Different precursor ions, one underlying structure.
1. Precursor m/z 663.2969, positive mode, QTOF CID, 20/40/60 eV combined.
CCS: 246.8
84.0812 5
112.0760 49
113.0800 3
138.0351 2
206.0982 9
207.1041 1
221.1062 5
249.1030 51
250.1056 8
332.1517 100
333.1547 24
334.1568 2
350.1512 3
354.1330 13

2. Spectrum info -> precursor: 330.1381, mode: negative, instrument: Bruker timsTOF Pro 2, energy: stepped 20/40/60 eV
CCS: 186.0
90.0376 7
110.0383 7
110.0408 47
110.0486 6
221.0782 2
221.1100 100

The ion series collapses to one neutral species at 331.1448 from 663.2969 as [2M+H]+; 331.1454 from 330.1381 as [M-H]-.
{"formula": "C16H18FN5O2", "fragments": "from the [2M+H]+ precursor, 332.1517 C16H19FN5O2+; 249.1030 C13H14FN2O2+; 112.0760 C6H10NO+; 84.0812 C5H10N+", "smiles": "O=C(Nc1cccc(F)c1)C1CCN(C(=O)Nc2cn[nH]c2)CC1", "name": "N4-(3-fluorophenyl)-N1-(1H-pyrazol-4-yl)piperidine-1,4-dicarboxamide"}
